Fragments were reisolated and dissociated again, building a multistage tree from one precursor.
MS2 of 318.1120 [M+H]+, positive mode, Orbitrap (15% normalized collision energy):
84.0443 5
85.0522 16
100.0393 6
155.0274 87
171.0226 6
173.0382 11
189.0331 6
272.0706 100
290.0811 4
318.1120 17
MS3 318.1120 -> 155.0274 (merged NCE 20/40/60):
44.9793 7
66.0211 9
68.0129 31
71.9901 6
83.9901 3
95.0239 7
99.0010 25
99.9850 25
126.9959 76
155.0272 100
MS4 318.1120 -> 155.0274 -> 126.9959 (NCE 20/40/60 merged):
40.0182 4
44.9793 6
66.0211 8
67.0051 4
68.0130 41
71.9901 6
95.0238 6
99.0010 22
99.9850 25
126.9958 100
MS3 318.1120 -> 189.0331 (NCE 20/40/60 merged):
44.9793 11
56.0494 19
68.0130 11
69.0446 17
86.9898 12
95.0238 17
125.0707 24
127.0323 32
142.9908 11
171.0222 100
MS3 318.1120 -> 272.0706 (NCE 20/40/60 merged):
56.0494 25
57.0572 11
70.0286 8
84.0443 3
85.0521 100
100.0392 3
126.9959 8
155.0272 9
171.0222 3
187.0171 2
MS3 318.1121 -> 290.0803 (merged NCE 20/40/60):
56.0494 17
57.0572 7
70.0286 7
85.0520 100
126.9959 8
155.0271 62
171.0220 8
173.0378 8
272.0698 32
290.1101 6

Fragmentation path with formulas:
C12H20N3O5S+ -(C6H11NO2)-> C6H9N2O3S+
C12H20N3O5S+ -(C2H6O)-> C10H14N3O4S+
C12H20N3O5S+ -(C2H4)-> C10H16N3O5S+
1. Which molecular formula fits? C12H19N3O5S
2. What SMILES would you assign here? CCOC(=O)c1cn(CC)nc1S(=O)(=O)N1CCOCC1
3. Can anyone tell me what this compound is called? ethyl 1-ethyl-3-(morpholin-4-ylsulfonyl)-1H-pyrazole-4-carboxylate
